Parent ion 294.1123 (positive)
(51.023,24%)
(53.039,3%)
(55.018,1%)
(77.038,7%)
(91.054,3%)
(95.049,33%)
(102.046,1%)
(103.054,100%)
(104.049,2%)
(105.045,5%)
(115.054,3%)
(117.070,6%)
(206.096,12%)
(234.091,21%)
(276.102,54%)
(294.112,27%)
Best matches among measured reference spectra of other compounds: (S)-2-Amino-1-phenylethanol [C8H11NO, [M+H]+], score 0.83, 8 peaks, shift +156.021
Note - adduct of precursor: [M+H]+
Formula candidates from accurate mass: C16H17F2NS (+0.2 ppm), C18H15NO3 (-0.6 ppm), C11H12FN7O2 (+4.7 ppm); 18 CHNOPSFCl formulas within 5 ppm
Chemical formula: C18H15NO3
Chemotaxonomic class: Organoheterocyclic compounds > Azoles > Oxazoles
Resolved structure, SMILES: c1(-c2ccccc2)nc(CCC(=O)O)oc1-c1ccccc1
State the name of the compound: oxaprozin
Instrument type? Orbitrap ID-X, MSn scans merged into one pseudo-MS2
CE: stepped or merged NCE 20/30/40/60
